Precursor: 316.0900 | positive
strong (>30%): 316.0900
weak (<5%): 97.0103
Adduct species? [M+H]+
Uncharged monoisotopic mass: 315.0830
Formula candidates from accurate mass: C10H16ClF6NO (+0.8 ppm), C19H13N3S (-0.9 ppm), C9H18ClN3O7 (-1.9 ppm), C10H13F4N3O4 (-4.7 ppm); 30 CHNOPSFCl formulas within 5 ppm
Chemical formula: C19H13N3S
Canonical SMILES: c1ccc(-c2cc(-c3cccs3)cc(-c3ccccn3)n2)nc1
Instrument: Orbitrap ID-X
Collision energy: 20% (normalized)
